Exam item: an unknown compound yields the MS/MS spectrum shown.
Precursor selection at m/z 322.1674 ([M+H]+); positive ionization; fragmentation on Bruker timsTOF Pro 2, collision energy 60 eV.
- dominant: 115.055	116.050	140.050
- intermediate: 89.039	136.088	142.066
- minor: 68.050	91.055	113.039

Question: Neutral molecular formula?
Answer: C18H19N5O
Question: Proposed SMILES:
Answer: Cc1nc2n(n1)CCCC2NC(=O)C1(c2cccc(C#N)c2)CC1
